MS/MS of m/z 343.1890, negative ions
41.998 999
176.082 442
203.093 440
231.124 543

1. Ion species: [M-H]-
2. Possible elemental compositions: C19H27F3O2 (-0.1 ppm), C17H24N6O2 (+0.6 ppm), C13H29FN2O7 (+1.2 ppm), C12H24F4N6O (+4.4 ppm); 17 CHNOPSFCl formulas within 5 ppm
3. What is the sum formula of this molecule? C17H24N6O2
4. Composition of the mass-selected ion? C17H23N6O2-
5. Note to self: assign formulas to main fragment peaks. 231.124 C12H15N4O-, 41.998 CNO-
6. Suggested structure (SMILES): CC(C)c1noc(CN2CCN(c3nc(C4CC4)cc(=O)[nH]3)CC2)n1
7. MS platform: Orbitrap ID-X
8. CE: NCE 45%
